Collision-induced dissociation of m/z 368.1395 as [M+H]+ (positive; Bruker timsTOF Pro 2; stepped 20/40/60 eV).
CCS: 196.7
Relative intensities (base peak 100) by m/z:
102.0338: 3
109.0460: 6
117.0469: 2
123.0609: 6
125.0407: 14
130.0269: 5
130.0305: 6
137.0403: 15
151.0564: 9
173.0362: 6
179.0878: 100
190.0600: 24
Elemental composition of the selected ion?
C20H19FN3O3+
Note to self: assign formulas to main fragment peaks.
190.0600 C9H8N3O2+; 179.0878 C11H12FO+; 137.0403 C8H6FO+
Diagnostic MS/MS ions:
109.0460 = fluorobenzyl
Molecular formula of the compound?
C20H18FN3O3
How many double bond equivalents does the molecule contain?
13
Resolved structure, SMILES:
CC1(C)CC(NC(=O)c2n[nH]c(=O)c3ccccc23)c2cc(F)ccc2O1
What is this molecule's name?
N-(6-fluoro-2,2-dimethyl-3,4-dihydro-2H-1-benzopyran-4-yl)-4-oxo-3,4-dihydrophthalazine-1-carboxamide
